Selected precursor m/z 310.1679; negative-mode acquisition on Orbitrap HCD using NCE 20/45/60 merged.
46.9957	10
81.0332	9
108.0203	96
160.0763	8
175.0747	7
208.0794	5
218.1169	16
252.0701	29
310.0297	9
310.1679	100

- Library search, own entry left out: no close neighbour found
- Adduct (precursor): [M-H]-
- What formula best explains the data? C17H21N5O
- Label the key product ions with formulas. 218.1169 C11H14N4O-, 175.0747 C9H9N3O-, 108.0203 C4H2N3O-, 81.0332 C3H3N3-
- RDBE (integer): 10
- What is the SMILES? NC1CC2CC(C(=O)Nc3cnn(Cc4cccnc4)c3)CC12
